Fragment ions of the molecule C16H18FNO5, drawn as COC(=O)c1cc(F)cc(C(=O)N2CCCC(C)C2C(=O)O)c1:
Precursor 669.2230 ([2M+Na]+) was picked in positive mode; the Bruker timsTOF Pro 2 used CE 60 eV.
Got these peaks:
120.079 100 C6H11NNa+
98.097 76 C6H12N+
346.107 35 C16H18FNNaO5+
83.072 4 C5H9N+
151.039 3 C8H7O3+
152.090 2
70.066 2 C4H8N+
CCS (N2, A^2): 253.5
